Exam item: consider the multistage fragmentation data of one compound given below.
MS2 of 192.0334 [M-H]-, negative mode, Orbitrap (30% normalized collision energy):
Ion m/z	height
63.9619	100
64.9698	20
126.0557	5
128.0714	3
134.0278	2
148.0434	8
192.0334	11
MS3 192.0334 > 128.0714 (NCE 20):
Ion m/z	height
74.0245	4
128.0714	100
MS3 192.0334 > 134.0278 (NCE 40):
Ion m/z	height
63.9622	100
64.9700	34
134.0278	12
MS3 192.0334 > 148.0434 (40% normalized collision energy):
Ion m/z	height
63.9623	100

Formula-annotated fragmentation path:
C6H10NO4S- -(O2S)-> C6H10NO2-
C6H10NO4S- -(C2H2O2)-> C4H8NO2S-
C6H10NO4S- -(CO2)-> C5H10NO2S-
FORMULA: C6H11NO4S
SMILES: O=C(O)CN1CCCCS1(=O)=O
